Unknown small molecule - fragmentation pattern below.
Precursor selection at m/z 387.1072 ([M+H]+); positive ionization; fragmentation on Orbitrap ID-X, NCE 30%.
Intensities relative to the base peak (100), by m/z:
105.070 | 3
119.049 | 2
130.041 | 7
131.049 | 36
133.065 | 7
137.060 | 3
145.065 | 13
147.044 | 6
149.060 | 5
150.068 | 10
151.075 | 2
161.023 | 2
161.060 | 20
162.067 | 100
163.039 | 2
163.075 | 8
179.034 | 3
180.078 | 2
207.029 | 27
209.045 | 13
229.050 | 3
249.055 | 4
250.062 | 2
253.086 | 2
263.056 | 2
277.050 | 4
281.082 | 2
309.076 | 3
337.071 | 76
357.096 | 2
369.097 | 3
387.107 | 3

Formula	C20H18O8
Smiles	c1c(C2Oc3c(OC)cc4ccc(=O)oc4c3OC2CO)ccc(O)c1OC
Name	Cleomiscosin A
Reported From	Hibiscus taiwanensis, Brucea javanica and others
